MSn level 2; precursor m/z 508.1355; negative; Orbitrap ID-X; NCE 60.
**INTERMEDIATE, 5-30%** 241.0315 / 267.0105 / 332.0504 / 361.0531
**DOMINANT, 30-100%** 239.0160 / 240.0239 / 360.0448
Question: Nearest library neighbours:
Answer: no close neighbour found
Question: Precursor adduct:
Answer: [M+Cl]-
Question: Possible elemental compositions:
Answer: C28H27NO4S (0.0 ppm), C16H32Cl2F3N3O5 (-2.1 ppm), C14H29F5N5O3PS (+2.6 ppm), C11H28ClF3N9O4P (+3.9 ppm), C22H32ClNO6S (+4.7 ppm); 130 CHNOPSFCl formulas within 5 ppm
Question: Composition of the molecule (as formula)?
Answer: C28H27NO4S
Question: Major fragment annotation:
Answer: 361.0531 C21H13O4S-
Question: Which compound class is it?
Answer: Carbonyl compounds
Question: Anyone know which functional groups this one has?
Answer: ketone; phenol; tertiary amine; benzene ring; piperidine; thiophene
Question: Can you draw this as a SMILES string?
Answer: O=C(c1ccc(OCCN2CCCCC2)cc1)c1c(-c2ccc(O)cc2)sc2cc(O)ccc12
Question: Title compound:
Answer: raloxifene
